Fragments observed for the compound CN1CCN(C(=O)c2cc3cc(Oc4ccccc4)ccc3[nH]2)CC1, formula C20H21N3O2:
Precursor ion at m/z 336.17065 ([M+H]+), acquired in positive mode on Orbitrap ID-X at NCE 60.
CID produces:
Peak	Mass	rel_int
1	101.10719	100
2	236.07077	46
3	181.06483	43
4	208.07587	28
5	58.06511	13
6	223.06308	12
7	99.09155	5
8	153.06985	3
9	127.08653	3
10	226.08647	2
11	44.04956	2
